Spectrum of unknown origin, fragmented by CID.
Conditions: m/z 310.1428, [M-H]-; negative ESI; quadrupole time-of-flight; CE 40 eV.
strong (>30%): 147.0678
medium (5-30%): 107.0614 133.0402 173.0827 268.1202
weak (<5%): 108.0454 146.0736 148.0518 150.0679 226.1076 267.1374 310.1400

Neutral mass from [M-H]-: 310.1428 + 1.0073 = 311.1501 Da.
Mass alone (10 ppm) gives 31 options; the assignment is C15H17N7O, error +2.0 ppm, RDBE 11.
Observed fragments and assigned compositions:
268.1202 C14H14N5O-, loss of CH2N2
173.0827 C9H9N4-, loss of C6H7N3O
147.0678 C7H7N4-, loss of C8H9N3O
133.0402 C7H5N2O-, loss of C8H11N5
107.0614 C6H7N2-, loss of C9H9N5O
Substructures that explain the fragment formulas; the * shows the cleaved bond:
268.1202 *c1cc(N2CCC(c3cc(O)nc(*)n3)C2)nc(CC)n1
147.0678 *N(*)c1cc(C#N)nc(CC)n1
107.0614 *c1cc(*)nc(CC)n1
We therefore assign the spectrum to CCc1nc(C#N)cc(N2CCC(c3cc(O)nc(N)n3)C2)n1, a compound of formula C15H17N7O.
